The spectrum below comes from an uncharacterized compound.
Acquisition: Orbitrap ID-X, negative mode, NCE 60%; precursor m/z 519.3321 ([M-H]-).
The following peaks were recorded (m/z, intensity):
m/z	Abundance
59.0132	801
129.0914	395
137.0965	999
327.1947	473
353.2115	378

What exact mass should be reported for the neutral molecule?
520.3400
Formula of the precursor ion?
C30H47O7-
Deduce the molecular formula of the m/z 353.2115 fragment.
C23H29O3-
Best-fit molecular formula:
C30H48O7
Degrees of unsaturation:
7
Which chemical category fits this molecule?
Lipids and lipid-like molecules > Steroids and steroid derivatives
So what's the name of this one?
Cucurbitacin IIb
Structure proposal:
CC(C)(O)CCC(=O)C(C)(O)C1C(O)CC2(C)C3CC=C4C(CC(O)C(O)C4(C)C)C3(C)C(=O)CC12C
Taxa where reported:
Hemsleya pengxianensis, Hemsleya macrosperma, Hemsleya graciliflora and others
